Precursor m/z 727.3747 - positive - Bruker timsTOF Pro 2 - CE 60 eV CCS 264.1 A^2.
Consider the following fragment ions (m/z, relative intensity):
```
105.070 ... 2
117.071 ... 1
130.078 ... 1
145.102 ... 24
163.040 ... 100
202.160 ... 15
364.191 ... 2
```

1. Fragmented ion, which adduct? [2M+H]+
2. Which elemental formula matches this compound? C23H25NO3
3. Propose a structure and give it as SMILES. Cc1ccccc1C1CC(N(C(=O)c2ccc(CC(=O)O)cc2)C2CC2)C1
